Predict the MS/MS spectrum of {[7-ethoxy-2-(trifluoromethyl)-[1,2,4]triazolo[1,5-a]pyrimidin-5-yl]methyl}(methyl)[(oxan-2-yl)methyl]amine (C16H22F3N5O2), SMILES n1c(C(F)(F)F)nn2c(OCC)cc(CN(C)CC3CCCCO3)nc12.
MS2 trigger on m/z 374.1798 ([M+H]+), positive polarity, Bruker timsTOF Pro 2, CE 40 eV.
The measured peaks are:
{"Mz": [81.070, 96.045, 217.070, 233.064, 245.066, 248.076, 259.080, 260.077, 260.112, 276.107, 288.107, 374.180], "I": [0.53, 0.33, 0.13, 0.16, 0.13, 0.20, 0.16, 0.16, 0.13, 0.74, 1.00, 0.36], "ann": ["C6H9+", "", "C8H8F3N4+", "C8H8F3N4O+", "C9H8F3N4O+", "C8H9F3N5O+", "C10H10F3N4O+", "C9H9F3N5O+", "C10H13F3N5+", "C10H13F3N5O+", "C11H13F3N5O+", "C16H23F3N5O2+"]}
